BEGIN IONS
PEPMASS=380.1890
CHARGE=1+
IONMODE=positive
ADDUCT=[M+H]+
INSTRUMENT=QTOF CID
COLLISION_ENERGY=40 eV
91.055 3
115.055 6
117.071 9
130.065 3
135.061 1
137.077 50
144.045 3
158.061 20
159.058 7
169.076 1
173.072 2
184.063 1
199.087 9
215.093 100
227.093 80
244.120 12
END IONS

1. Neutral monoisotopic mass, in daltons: 379.1808
2. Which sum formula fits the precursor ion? C21H23FN5O+
3. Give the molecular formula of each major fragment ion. 244.120 C12H14N5O+, 227.093 C12H11N4O+, 215.093 C11H11N4O+, 137.077 C9H10F+
4. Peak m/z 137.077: C9H10F+
5. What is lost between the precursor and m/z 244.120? C9H9F
6. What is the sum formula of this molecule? C21H22FN5O
7. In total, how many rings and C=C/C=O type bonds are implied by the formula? 13
8. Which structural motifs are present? secondary amine, benzene ring, pyrimidine, aryl fluoride
9. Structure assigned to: 1-({[1-(3-fluoro-4-methylphenyl)ethyl]amino}methyl)-4,7-dimethyl-4H,5H-[1,2,4]triazolo[4,3-a]quinazolin-5-one
10. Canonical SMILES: Cc1ccc2c(c1)c(=O)n(C)c1nnc(CNC(C)c3ccc(C)c(F)c3)n21
